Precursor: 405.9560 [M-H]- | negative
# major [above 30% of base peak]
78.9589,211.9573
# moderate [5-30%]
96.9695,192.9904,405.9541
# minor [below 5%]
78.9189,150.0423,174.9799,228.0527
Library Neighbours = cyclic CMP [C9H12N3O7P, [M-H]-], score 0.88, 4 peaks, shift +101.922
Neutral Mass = 406.9630
Formula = C10H11BrN5O6P
Fragments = 211.9573 C5H3BrN5-; 192.9904 C5H6O6P-; 78.9589 O3P-
Class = Cyclic purine nucleotides
Smiles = Nc1ncnc2c1nc(Br)n2C1OC2COP(=O)(O)OC2C1O
Name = 8-Br-cAMP
Instrument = Orbitrap ID-X
Collision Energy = 30% (normalized)
